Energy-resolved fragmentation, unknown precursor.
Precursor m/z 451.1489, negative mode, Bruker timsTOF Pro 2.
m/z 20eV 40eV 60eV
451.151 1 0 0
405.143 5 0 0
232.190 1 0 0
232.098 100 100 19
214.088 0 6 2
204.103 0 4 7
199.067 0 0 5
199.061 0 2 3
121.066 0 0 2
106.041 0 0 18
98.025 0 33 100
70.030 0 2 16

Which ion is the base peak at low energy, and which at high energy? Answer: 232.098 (C13H14NO3-) and 98.025 (C4H4NO2-), respectively.
Note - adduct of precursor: [M+HCOO]-. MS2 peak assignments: 232.098 C13H14NO3-, 106.041 C7H6O-, 98.025 C4H4NO2-, 70.030 C3H4NO-. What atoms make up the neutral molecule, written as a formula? C21H21F3N2O3. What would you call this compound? N-[2-(4-methoxyphenyl)ethyl]-5-oxo-1-[3-(trifluoromethyl)phenyl]pyrrolidine-3-carboxamide. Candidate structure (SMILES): COc1ccc(CCNC(=O)C2CC(=O)N(c3cccc(C(F)(F)F)c3)C2)cc1.
